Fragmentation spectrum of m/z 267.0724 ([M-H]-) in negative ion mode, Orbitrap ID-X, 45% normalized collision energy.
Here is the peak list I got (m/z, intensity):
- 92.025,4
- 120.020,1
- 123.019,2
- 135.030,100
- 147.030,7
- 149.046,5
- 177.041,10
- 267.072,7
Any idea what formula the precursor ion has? C10H11N4O5-. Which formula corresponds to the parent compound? C10H12N4O5. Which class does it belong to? Pyrazolo3,4-dpyrimidine glycosides. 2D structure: OCC1OC(n2ncc3c(O)ncnc32)C(O)C1O.
